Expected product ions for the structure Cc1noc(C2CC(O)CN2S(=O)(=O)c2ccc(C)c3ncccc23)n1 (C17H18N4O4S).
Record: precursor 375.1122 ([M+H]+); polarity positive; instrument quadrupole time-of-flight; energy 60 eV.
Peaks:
143.0736	999
142.0658	587
115.0548	101
141.0578	80
116.0534	52
117.0576	51
CCS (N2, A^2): 179.5
